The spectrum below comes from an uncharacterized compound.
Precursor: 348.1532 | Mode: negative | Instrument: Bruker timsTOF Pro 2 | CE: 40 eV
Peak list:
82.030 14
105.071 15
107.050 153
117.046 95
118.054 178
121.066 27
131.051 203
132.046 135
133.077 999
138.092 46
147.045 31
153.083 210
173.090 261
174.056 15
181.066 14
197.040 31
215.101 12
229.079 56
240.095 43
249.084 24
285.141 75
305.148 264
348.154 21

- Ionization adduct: [M-H]-
- Which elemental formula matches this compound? C18H21F2N3O2
- Give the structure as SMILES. Cc1ccc2c(c1)C(NC(=O)c1nn(CC(C)C)cc1C(F)F)CO2
- Which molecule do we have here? 4-(difluoromethyl)-N-(5-methyl-2,3-dihydro-1-benzofuran-3-yl)-1-(2-methylpropyl)-1H-pyrazole-3-carboxamide
